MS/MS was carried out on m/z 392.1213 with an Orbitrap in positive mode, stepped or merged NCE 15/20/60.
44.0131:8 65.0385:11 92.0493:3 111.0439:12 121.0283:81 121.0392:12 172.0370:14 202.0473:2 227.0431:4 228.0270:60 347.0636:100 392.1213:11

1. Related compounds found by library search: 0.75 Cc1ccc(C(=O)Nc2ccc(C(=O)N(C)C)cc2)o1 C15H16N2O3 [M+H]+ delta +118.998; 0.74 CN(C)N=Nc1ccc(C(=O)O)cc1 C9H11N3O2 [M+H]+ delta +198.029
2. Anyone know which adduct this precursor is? [M+H]+
3. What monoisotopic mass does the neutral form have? 391.1144
4. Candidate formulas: C9H23ClFN9OS2 (+0.2 ppm), C13H18FN5O8 (+0.2 ppm), C19H16F3N3O3 (-0.9 ppm), C12H13F4N9O2 (+3.0 ppm), C19H19ClF5N (+3.6 ppm); 71 CHNOPSFCl formulas within 5 ppm
5. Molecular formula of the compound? C19H16F3N3O3
6. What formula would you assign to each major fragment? 347.0636 C17H10F3N2O3+, 228.0270 C10H5F3NO2+, 227.0431 C10H6F3N2O+, 172.0370 C8H5F3N+, 92.0493 C6H6N+, 44.0131 CH2NO+
7. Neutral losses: C2H7N (dimethylamine or ethylamine) to 347.0636
8. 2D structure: CCNC(=O)c1ccc(NC(=O)c2cc3c(C(F)(F)F)cc(C)nc3o2)cc1
